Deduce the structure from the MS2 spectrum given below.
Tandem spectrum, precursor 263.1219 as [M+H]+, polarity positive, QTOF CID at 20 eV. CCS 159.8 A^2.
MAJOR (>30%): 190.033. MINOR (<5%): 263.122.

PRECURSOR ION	C14H19N2OS+
FORMULA	C14H18N2OS
SMILES	Cc1ccc(-c2c[nH]cc2C(=O)N(C)C(C)C)s1
